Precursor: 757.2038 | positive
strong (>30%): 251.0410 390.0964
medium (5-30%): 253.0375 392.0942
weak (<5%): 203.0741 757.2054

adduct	[2M+Na]+
formula	C18H22FNO2S2
instrument	Bruker timsTOF Pro 2
collision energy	20/40/60 eV combined
ccs	252.7
